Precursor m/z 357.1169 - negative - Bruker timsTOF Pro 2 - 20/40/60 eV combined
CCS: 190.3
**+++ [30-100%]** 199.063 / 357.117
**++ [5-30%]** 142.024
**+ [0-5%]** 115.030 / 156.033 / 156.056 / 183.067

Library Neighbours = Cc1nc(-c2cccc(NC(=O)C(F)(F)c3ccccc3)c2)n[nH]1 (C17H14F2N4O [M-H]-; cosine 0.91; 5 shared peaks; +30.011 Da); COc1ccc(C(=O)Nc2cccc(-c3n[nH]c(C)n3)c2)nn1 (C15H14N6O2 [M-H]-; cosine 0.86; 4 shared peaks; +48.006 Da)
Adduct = [M-H]-
Formula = C18H16F2N4O2
Smiles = COc1ccc(C(F)(F)C(=O)Nc2cccc(-c3n[nH]c(C)n3)c2)cc1
